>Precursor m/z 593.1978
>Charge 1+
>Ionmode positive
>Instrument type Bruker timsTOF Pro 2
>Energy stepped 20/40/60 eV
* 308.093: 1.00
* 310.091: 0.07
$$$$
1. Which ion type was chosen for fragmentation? [2M+Na]+
2. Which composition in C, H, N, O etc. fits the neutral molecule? C13H19NO4S
